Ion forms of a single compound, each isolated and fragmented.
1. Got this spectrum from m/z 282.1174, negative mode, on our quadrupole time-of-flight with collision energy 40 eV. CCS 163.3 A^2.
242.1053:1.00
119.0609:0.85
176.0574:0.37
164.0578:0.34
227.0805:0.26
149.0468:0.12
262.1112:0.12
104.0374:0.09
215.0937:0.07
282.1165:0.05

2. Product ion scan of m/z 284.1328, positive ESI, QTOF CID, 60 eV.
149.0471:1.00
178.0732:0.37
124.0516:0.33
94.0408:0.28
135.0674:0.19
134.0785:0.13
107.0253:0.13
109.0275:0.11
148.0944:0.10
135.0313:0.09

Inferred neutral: 283.1247 from 282.1174 as [M-H]-; 283.1255 from 284.1328 as [M+H]+
{"formula": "C12H15F2N5O", "fragments": "from the [M-H]- precursor, 242.1053 C12H12N5O-, 227.0805 C11H9N5O-, 176.0574 C7H6N5O-, 164.0578 C6H6N5O-, 149.0468 C6H5N4O-", "smiles": "CC1CN(c2nc3c(cnn3C)c(=O)[nH]2)CCC1(F)F"}
